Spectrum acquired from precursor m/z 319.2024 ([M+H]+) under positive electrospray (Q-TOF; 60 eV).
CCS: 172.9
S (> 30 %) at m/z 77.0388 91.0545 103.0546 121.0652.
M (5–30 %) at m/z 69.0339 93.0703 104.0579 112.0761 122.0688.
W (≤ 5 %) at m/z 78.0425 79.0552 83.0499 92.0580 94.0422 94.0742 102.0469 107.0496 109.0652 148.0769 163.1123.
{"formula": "C18H26N2O3", "groups": "amide; lactam; benzene ring", "smiles": "N(CCc1cccc(OCCC)c1)C(=O)C1CC(C)CC(=O)N1"}
